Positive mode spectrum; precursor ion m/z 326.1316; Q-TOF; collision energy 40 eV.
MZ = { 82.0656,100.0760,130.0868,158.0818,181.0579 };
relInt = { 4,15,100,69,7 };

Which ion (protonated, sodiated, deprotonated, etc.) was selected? [M+H]+. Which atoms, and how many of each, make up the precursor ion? C15H18F2N3O3+. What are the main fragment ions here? 181.0579 C9H7F2N2+; 158.0818 C7H12NO3+; 130.0868 C6H12NO2+; 100.0760 C5H10NO+; 82.0656 C5H8N+. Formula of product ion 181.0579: C9H7F2N2+. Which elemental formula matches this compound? C15H17F2N3O3. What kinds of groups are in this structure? ester; alcohol; methoxy; tertiary amine; benzene ring; pyrrolidine; imidazole. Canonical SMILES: COC(=O)C1CC(O)CN1Cc1nc2ccccc2n1C(F)F.
